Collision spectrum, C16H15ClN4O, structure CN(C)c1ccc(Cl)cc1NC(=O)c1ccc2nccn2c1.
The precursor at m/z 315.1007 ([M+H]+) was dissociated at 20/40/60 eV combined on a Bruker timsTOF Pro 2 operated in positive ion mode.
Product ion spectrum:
[117.0451:104][C7H5N2+] [118.0529:339][C7H6N2+] [119.0603:138][C7H7N2+] [145.0405:108][C8H5N2O+] [147.0559:107][C8H7N2O+] [182.0246:50][C8H7ClN2O+] [257.0601:49][C13H10ClN4+] [268.0515:49] [283.0758:184][C15H12ClN4+] [315.1011:999][C16H16ClN4O+]
Collision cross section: 178.0
